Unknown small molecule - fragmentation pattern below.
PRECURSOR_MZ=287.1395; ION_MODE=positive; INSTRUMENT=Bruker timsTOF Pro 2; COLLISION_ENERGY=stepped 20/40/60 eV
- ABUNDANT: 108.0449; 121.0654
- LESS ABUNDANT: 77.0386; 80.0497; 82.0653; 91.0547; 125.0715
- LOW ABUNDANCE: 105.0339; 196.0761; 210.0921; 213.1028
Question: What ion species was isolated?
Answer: [M+H]+
Question: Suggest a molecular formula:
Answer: C16H18N2O3
Question: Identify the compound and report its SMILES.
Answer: COC(=O)CC(NC(=O)c1cccn1C)c1ccccc1
